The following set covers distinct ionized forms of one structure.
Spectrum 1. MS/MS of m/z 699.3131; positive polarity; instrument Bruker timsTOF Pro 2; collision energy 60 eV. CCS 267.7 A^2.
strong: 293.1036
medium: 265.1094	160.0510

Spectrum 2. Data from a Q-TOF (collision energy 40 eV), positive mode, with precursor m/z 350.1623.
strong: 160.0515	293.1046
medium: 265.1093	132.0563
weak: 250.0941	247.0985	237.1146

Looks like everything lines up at 349.1529 from 699.3131 as [2M+H]+; 349.1550 from 350.1623 as [M+H]+ neutral.
FORMULA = C19H19N5O2
FRAGMENTS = from the [2M+H]+ precursor, 293.1036 C16H13N4O2+; 265.1094 C15H13N4O+; 160.0510 C8H6N3O+
SMILES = Cc1nc2cc(C(=O)Nc3cc(C(=O)NC4CC4)ccc3C)cnc2[nH]1
